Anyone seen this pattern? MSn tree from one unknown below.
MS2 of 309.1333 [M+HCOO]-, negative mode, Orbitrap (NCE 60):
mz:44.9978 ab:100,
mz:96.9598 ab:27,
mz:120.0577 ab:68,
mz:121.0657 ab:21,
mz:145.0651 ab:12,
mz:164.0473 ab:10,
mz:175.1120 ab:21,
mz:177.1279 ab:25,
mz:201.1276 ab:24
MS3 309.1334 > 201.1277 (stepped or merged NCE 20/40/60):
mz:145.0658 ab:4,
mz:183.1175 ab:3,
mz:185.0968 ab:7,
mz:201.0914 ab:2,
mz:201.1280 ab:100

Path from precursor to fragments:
C16H21O6- -(C2H4O5)-> C14H17O-
Formula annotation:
C15H20O4
So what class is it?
Lipids and lipid-like molecules > Prenol lipids > Terpene lactones
Name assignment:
Blennin B
What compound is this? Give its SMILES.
C1(=O)OC(O)C2=C1CC(C)=C1CC(C)(C)CC1C2O
Organisms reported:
Lactarius blennius
